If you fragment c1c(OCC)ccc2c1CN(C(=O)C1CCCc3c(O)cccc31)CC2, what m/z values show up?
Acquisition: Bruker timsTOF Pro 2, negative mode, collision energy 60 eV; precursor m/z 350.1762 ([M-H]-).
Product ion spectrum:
strong (>30%): 119.0506 143.0504 145.0663 146.0621 173.0613
medium (5-30%): 130.0424 131.0372 144.0468 147.0816 159.0339
weak (<5%): 132.0479 174.0568
